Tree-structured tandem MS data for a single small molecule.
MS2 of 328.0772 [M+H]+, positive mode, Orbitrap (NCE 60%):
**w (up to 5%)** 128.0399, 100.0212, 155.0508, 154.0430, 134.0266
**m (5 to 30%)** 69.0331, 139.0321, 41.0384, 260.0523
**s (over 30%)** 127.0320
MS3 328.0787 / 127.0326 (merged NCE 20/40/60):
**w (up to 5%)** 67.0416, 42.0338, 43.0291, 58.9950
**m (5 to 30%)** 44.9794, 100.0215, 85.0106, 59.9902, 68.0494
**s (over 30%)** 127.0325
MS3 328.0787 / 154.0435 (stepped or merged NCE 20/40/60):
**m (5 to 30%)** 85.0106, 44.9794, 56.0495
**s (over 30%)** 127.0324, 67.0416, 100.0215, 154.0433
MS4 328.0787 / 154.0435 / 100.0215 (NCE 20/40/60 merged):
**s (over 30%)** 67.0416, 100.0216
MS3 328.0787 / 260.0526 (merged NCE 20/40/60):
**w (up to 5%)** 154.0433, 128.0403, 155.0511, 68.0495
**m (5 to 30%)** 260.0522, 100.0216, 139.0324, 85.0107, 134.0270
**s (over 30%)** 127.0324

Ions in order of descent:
C13H18N3O3S2+, minus C8H11NO3S gives C5H7N2S+
C13H18N3O3S2+, minus C7H10O3S gives C6H8N3S+, minus C2H2N2 gives C4H6NS+
C13H18N3O3S2+, minus C4H4O gives C9H14N3O2S2+
FORMULA	C13H17N3O3S2
SMILES	O=C(Nc1nc2c(s1)CN(S(=O)(=O)C1CC1)CC2)C1CC1
